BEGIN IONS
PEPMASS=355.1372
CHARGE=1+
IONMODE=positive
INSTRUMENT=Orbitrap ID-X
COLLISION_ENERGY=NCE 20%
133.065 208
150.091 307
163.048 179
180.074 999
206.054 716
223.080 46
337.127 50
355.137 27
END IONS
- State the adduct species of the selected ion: [M+H]+
- Neutral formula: C16H17F3N4O2
- Suggested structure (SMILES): O=C(NCc1nccn1CC(F)(F)F)NC1c2ccccc2CC1O
